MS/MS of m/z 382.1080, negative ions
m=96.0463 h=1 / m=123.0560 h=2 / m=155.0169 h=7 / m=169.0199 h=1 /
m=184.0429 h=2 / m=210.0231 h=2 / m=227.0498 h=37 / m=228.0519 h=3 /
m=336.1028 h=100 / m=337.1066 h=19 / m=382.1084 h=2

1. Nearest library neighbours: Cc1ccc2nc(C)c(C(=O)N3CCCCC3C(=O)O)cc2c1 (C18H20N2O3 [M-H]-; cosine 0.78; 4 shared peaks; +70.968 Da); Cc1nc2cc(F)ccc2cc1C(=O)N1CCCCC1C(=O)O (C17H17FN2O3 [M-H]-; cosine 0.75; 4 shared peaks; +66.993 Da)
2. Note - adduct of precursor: [M+HCOO]-
3. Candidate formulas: C15H19N3O4S (+0.5 ppm), C15H16F5NO2 (-1.0 ppm), C17H21Cl2N3 (-4.3 ppm), C11H12F5N7 (+7.0 ppm), C13H18F3N3O2S (+7.8 ppm); 67 CHNOPSFCl formulas within 10 ppm
4. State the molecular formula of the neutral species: C15H19N3O4S
5. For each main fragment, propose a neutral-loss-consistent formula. 336.1028 C15H18N3O4S-, 227.0498 C9H11N2O3S-, 155.0169 C7H7O2S-
6. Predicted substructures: sulfone; urea; benzene ring
7. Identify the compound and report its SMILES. Cc1noc(C)c1CNC(=O)NCc1ccc(S(C)(=O)=O)cc1
8. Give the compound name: 3-[(3,5-dimethyl-1,2-oxazol-4-yl)methyl]-1-[(4-methanesulfonylphenyl)methyl]urea
9. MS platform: Bruker timsTOF Pro 2
10. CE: 20/40/60 eV combined
11. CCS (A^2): 185.3
